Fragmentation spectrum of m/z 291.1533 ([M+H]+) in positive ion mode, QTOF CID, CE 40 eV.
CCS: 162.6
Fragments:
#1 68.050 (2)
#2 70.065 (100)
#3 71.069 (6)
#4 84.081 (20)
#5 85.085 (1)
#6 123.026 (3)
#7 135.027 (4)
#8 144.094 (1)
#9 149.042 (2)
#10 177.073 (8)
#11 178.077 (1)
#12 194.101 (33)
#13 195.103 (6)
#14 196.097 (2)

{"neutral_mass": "290.1453", "precursor_ion": "C16H23N2OS+", "fragments": "194.101 C11H16NS+, 177.073 C11H13S+, 135.027 C8H7S+, 123.026 C7H7S+, 84.081 C5H10N+, 70.065 C4H8N+", "diagnostic_ions": "70.065 = pyrrolinium (proline/pyrrolidine immonium)", "formula": "C16H22N2OS", "rdbe": "7", "groups": "amide, secondary amine, thioether, benzene ring, pyrrolidine", "smiles": "O=C(C1CCCN1)N1CCC(CSc2ccccc2)C1"}
